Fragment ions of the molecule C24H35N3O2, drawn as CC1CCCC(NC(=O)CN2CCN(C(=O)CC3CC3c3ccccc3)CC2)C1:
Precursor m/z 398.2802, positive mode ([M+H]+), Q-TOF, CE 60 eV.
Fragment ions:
DOMINANT: 91.0549 [C7H7+]	99.0924 [C5H11N2+]	117.0705 [C9H9+]	131.0865 [C10H11+]
INTERMEDIATE: 70.0654 [C4H8N+]	84.0683 [C4H8N2+]	115.0547 [C9H7+]	116.0629 [C9H8+]	125.0716 [C6H9N2O+]	129.0702 [C10H9+]
MINOR: 97.0769 [C5H9N2+]	141.0689 [C11H9+]
CCS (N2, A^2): 203.9
